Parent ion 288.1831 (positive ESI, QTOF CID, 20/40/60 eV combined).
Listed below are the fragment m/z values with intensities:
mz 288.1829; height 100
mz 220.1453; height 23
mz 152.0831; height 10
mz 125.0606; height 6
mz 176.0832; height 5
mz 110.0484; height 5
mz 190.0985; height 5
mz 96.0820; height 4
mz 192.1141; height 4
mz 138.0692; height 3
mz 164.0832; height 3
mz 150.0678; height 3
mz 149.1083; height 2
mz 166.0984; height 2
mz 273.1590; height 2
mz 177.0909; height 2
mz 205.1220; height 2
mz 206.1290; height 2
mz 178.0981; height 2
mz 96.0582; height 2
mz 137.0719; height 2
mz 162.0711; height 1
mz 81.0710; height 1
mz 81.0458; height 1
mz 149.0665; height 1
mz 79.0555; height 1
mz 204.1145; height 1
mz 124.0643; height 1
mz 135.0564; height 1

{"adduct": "[M+H]+", "neutral_mass": "287.1746", "formula": "C15H21N5O", "smiles": "COc1c(C)ncnc1N1CCC(Cn2cccn2)CC1"}
